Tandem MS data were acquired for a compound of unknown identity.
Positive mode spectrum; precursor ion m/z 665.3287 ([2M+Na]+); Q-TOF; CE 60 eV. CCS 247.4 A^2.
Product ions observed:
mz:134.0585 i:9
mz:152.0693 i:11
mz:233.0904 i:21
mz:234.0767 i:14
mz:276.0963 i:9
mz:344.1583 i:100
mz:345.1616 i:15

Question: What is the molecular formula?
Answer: C16H23N3O4
Question: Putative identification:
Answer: 2-{1-[3-(3-cyclopentyl-1,2,4-oxadiazol-5-yl)propanoyl]pyrrolidin-2-yl}acetic acid
Question: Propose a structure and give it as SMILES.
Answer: O=C(O)CC1CCCN1C(=O)CCc1nc(C2CCCC2)no1
